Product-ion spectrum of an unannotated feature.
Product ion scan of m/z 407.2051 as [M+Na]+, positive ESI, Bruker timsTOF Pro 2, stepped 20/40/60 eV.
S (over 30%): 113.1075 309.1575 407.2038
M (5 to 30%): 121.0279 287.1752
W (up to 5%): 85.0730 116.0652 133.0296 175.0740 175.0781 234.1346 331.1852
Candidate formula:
C21H28N4O3
Which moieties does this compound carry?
amide, tertiary amine, benzene ring, piperazine
Please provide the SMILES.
CCc1noc(C(C)N2CCN(C(=O)c3ccccc3OCC3CC3)CC2)n1
